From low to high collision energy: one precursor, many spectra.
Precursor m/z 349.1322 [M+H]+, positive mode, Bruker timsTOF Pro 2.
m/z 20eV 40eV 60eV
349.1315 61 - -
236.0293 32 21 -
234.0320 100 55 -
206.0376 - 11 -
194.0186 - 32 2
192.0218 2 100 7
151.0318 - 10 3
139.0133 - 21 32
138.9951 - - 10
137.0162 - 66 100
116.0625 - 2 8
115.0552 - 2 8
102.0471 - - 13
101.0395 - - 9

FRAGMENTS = 234.0320 C12H9ClNO2+, 206.0376 C11H9ClNO+, 192.0218 C10H7ClNO+
FORMULA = C18H21ClN2O3
SMILES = CC1CN(C(=O)CCc2ncc(-c3ccccc3Cl)o2)CC(C)O1
